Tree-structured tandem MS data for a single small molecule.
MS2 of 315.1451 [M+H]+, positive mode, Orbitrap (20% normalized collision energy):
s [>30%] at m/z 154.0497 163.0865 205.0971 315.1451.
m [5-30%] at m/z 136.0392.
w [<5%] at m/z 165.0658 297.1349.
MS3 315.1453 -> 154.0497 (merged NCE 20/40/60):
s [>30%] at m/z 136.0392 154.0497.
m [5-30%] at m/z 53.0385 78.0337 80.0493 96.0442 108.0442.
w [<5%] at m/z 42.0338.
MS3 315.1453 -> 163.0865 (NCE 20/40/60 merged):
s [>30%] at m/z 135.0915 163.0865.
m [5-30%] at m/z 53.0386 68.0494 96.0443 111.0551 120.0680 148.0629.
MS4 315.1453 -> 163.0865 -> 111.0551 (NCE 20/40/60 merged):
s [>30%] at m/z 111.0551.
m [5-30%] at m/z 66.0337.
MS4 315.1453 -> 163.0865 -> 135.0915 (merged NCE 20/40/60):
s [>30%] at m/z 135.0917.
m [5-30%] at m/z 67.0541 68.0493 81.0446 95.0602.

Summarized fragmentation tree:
C16H19N4O3+ -(C7H8N2O2)-> C9H11N2O+ -(C4H4)-> C5H7N2O+
C16H19N4O3+ -(C7H8N2O2)-> C9H11N2O+ -(CO)-> C8H11N2+
{"formula": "C16H18N4O3", "smiles": "Cc1ccc(OC2CCN(C(=O)c3cccn(C)c3=O)C2)nn1"}
